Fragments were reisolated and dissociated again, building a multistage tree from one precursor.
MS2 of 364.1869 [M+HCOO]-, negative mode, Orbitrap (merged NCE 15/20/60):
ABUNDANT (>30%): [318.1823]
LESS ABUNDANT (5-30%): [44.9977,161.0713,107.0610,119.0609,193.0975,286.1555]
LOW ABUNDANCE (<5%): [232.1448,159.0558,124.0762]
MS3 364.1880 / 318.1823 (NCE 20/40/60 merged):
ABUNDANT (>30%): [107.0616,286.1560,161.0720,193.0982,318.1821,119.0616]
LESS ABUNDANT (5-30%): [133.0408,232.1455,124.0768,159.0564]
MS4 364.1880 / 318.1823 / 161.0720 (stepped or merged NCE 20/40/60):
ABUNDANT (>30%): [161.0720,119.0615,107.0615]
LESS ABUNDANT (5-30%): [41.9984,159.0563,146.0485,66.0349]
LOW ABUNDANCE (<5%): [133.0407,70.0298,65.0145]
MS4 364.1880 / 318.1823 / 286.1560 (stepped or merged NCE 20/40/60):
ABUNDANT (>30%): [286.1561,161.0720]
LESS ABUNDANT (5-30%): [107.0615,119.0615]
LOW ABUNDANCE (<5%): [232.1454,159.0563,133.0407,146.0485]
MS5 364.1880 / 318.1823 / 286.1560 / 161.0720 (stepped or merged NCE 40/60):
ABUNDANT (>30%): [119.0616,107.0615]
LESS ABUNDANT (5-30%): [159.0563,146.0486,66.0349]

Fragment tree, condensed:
C18H26N3O5-, minus CH2O2 gives C17H24N3O3-, minus C8H15NO2 gives C9H9N2O-
C18H26N3O5-, minus CH2O2 gives C17H24N3O3-, minus CH4O gives C16H20N3O2-, minus C7H11NO gives C9H9N2O-
{"formula": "C17H25N3O3", "smiles": "COC(C)C(=O)Nc1cccc(NC(=O)CCC2CCNC2)c1"}
